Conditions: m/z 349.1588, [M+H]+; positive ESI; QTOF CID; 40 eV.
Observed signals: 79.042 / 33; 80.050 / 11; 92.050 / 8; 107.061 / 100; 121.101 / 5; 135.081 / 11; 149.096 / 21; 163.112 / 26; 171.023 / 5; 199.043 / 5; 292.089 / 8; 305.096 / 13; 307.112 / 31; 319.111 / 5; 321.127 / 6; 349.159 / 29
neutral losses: C3H6 (propene) to 307.112
formula: C18H24N2O3S
smiles: CCOc1cc(C)c(S(=O)(=O)NCc2cccnc2)cc1C(C)C
